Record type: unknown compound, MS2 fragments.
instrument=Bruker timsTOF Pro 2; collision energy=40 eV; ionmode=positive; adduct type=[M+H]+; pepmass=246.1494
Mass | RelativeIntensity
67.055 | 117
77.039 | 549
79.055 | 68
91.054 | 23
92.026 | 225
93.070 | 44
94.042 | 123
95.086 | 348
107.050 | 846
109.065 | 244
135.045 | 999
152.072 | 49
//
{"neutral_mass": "245.1416", "precursor_ion": "C15H20NO2+", "fragments": "135.045 C8H7O2+; 107.050 C7H7O+; 77.039 C6H5+", "diagnostic_ions": "135.045 = methylenedioxybenzyl or methoxybenzoyl; 77.039 = phenyl", "formula": "C15H19NO2", "rdbe": "7", "groups": "amide; methoxy; benzene ring", "smiles": "C12CC1CCCC2NC(=O)c1cccc(OC)c1", "name": "rac-N-[(1R,6S)-bicyclo[4.1.0]heptan-2-yl]-3-methoxybenzamide"}
